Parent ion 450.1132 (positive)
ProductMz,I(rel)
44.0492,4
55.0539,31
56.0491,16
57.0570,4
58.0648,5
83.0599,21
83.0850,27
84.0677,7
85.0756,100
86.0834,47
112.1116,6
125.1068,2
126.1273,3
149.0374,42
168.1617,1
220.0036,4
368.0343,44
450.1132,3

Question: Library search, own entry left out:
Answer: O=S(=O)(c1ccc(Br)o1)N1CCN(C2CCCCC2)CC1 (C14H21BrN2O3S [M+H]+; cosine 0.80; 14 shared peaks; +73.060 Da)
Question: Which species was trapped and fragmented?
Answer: [M+H]+
Question: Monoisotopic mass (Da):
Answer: 449.1055
Question: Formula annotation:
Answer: C18H22F3N3O3S2
Question: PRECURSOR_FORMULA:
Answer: C18H23F3N3O3S2+
Question: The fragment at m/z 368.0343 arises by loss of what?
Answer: C6H10
Question: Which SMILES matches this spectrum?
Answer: O=S(=O)(c1cc(-c2cc(C(F)(F)F)on2)cs1)N1CCN(C2CCCCC2)CC1
Question: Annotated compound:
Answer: 1-CYCLOHEXYL-4-({4-[5-(TRIFLUOROMETHYL)-1,2-OXAZOL-3-YL]THIOPHEN-2-YL}SULFONYL)PIPERAZINE
Question: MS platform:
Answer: Orbitrap ID-X
Question: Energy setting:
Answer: NCE 45%
